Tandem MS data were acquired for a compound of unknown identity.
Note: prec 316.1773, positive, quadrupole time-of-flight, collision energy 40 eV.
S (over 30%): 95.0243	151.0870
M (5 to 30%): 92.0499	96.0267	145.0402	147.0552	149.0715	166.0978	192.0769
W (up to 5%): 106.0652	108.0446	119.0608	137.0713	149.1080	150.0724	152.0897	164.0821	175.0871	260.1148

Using [M+H]+, the arithmetic 316.1773 - 1.0073 gives 315.1700 Da for M.
Neutral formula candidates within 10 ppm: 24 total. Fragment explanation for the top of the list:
C16H21N5O2 +1.6 ppm, 94%
C13H22FN5O3 -2.0 ppm, 84%
C11H22ClN9 +4.3 ppm, 94%
Fragments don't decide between C16H21N5O2 and C11H22ClN9 here. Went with C16H21N5O2 (+1.6 ppm, RDBE 9).
Going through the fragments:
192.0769 C9H10N3O2+, loss of C7H12N2
166.0978 C8H12N3O+, loss of C8H10N2O
151.0870 C8H11N2O+, loss of C8H11N3O
149.0715 C8H9N2O+, loss of C8H13N3O
147.0552 C8H7N2O+, loss of C8H15N3O
145.0402 C8H5N2O+, loss of C8H17N3O
137.0713 C7H9N2O+, loss of C9H13N3O
95.0243 C4H3N2O+, loss of C12H19N3O
92.0499 C6H6N+, loss of C10H16N4O2
What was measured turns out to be CC(C)Cn1cc(C(=O)N2CCc3c(ncn(C)c3=O)C2)cn1, i.e. C16H21N5O2.
